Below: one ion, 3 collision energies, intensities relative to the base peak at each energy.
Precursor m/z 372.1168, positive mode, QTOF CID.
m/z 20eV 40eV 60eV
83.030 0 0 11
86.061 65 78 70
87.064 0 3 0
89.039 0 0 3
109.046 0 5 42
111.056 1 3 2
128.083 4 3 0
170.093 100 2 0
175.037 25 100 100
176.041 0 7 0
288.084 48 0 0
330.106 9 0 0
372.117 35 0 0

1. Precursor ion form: [M+H]+
2. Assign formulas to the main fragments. 288.084 C13H13F3NO3+, 175.037 C8H6F3O+, 86.061 C4H8NO+
3. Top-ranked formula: C16H16F3N3O4
4. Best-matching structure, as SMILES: Cc1nc(C2COCCN2C(=O)Cc2cccc(OC(F)(F)F)c2)no1
5. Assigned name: 1-[3-(5-methyl-1,2,4-oxadiazol-3-yl)morpholin-4-yl]-2-[3-(trifluoromethoxy)phenyl]ethan-1-one
